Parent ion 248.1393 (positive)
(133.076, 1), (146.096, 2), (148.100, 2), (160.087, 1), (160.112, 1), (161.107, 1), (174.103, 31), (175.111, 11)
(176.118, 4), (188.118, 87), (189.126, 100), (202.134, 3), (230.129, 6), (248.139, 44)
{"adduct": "[M+H]+", "formula": "C13H17N3O2", "fragments": "230.129 C13H16N3O+, 202.134 C12H16N3+, 189.126 C11H15N3+, 188.118 C11H14N3+, 176.118 C10H14N3+, 175.111 C10H13N3+, 174.103 C10H12N3+", "groups": "carboxylic acid; pyridine; pyrazole", "smiles": "Cc1nc2c(c(C)nn2C)c(C)c1CCC(=O)O", "instrument": "Orbitrap ID-X", "collision_energy": "NCE 45"}
